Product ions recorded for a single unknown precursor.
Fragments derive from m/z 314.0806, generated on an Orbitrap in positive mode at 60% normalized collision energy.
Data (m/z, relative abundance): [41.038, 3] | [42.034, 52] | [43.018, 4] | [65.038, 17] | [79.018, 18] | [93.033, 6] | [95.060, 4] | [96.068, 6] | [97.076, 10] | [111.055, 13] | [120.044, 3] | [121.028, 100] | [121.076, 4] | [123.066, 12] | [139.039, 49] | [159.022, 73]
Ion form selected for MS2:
[M+H]+
Any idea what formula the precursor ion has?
C12H16N3O5S+
Assign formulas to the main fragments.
159.022 C5H7N2O2S+; 139.039 C7H7O3+; 121.028 C7H5O2+
So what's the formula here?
C12H15N3O5S
Functional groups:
carboxylic acid, sulfonamide, furan, pyrazole
Structure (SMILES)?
Cc1n[nH]c(C)c1S(=O)(=O)NCc1cc(C(=O)O)c(C)o1
